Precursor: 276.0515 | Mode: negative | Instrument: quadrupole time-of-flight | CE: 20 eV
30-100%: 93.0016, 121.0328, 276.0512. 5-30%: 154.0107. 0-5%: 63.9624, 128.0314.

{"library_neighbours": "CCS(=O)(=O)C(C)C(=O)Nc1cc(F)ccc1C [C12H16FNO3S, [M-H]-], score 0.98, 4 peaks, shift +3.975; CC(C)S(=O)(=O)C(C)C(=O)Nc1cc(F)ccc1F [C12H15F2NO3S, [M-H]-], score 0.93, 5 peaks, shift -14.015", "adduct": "[M-H]-", "formula": "C11H13F2NO3S", "smiles": "CCS(=O)(=O)C(C)C(=O)Nc1ccc(F)c(F)c1"}
